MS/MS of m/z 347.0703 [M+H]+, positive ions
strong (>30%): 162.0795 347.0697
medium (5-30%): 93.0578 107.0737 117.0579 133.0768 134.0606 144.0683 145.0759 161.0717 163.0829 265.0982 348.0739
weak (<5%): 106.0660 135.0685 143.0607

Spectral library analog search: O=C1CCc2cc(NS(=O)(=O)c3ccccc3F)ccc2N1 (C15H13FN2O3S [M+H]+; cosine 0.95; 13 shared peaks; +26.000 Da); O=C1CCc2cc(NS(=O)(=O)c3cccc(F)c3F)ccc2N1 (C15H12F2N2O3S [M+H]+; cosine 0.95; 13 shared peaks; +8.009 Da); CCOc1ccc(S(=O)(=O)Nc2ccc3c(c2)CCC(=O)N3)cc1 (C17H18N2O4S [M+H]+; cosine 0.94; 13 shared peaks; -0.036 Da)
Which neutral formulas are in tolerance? C16H14N2O5S (+2.0 ppm), C9H12ClFN10S (-2.7 ppm), C18H11N4O2P (+3.1 ppm), C18H15ClO5 (+6.4 ppm), C12H8ClFN10 (+7.0 ppm); 119 CHNOPSFCl formulas within 10 ppm
Neutral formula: C16H14N2O5S
Candidate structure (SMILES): O=C1CCc2cc(NS(=O)(=O)c3ccc(C(=O)O)cc3)ccc2N1
Which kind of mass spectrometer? Bruker timsTOF Pro 2
Which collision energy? 20/40/60 eV combined
CCS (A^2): 189.3
